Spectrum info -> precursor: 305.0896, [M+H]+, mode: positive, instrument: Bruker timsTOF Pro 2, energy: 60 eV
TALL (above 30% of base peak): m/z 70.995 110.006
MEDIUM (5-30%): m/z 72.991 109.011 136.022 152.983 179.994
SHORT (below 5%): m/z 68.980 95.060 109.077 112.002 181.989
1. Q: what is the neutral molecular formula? C14H16N4S2
2. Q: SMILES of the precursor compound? Cc1cnn(CCNCc2csc(-c3cccs3)n2)c1
